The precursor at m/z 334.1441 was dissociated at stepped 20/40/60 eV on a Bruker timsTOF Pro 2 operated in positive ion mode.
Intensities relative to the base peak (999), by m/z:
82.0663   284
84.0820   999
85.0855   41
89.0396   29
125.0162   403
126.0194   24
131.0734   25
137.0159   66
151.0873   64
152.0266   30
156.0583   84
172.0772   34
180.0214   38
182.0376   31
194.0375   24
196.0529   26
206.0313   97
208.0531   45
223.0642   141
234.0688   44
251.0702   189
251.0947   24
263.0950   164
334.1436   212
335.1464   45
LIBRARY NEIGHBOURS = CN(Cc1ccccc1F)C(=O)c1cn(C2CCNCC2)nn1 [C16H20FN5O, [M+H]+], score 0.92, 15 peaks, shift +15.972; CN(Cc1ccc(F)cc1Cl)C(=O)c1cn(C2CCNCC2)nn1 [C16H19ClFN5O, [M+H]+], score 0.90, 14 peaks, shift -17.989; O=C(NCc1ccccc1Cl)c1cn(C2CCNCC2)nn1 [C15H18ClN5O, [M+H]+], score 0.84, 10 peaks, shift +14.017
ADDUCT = [M+H]+
CANDIDATE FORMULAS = C21H19NO3 (+1.0 ppm), C19H21F2NS (+1.6 ppm), C16H22F3NOS (-1.8 ppm), C16H20ClN5O (+3.6 ppm); 55 CHNOPSFCl formulas within 10 ppm
FORMULA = C16H20ClN5O
FRAGMENTS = 251.0702 C11H12ClN4O+; 156.0583 C8H11ClN+; 125.0162 C7H6Cl+; 84.0820 C5H10N+; 82.0663 C5H8N+
GROUPS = amide; secondary amine; benzene ring; piperidine; aryl chloride
SMILES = CN(Cc1cccc(Cl)c1)C(=O)c1cn(C2CCNCC2)nn1
